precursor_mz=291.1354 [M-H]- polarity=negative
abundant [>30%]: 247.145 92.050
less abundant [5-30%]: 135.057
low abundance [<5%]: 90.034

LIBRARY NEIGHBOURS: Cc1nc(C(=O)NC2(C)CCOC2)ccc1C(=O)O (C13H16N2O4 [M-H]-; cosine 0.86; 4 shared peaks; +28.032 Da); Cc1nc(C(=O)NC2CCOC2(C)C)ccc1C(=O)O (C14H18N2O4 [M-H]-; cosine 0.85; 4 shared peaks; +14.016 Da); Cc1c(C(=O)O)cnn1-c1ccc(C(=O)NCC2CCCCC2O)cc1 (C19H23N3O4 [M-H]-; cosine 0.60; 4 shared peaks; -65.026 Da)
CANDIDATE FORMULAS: C15H26ClFS (-0.3 ppm), C15H20N2O4 (+1.3 ppm), C13H22F2N2OS (+2.0 ppm), C12H21FN2O5 (-2.6 ppm), C14H23F2O2P (+7.9 ppm); 23 CHNOPSFCl formulas within 10 ppm
FORMULA: C15H20N2O4
FRAGMENTS: 247.145 C14H19N2O2-; 135.057 C7H7N2O-; 92.050 C6H6N-; 90.034 C6H4N-
NEUTRAL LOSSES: CO2 (carbon dioxide) to 247.145
SMILES: c1(C(=O)NC2(CC)CCOCC2)ccc(C(=O)O)c(C)n1
INSTRUMENT: Bruker timsTOF Pro 2
COLLISION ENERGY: 40 eV
CCS: 178.2
